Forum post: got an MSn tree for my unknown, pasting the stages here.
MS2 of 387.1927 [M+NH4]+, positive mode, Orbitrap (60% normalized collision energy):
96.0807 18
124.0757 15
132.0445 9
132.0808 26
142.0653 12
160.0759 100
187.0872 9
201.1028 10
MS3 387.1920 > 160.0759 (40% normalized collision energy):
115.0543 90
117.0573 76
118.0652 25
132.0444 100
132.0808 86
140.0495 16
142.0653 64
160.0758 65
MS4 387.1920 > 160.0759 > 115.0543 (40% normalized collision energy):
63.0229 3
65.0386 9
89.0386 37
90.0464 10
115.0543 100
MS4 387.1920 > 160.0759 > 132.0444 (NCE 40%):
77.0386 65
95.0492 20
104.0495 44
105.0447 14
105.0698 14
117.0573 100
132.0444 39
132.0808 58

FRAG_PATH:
C21H27N2O5+ -(C11H17NO4)-> C10H10NO+ -(CH3NO)-> C9H7+
C21H27N2O5+ -(C11H17NO4)-> C10H10NO+ -(C2H4)-> C8H6NO+
{"formula": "C21H23NO5", "smiles": "COc1cc2c(cc1O)C1(OC)Cc3ccc4c(c3C1N(C)CC2)OCO4", "name": "Fumaritridine", "reported_from": "Fumaria rostellata"}
